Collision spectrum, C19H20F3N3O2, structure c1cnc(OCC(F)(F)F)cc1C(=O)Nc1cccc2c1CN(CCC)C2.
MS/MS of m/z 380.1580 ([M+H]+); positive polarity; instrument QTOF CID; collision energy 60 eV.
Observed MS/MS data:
S (30-100%):
176.032,204.028,149.022
M (5-30%):
101.020,121.026,96.025,198.055,91.055,134.061,211.086,133.076,184.076
Collision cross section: 198.3
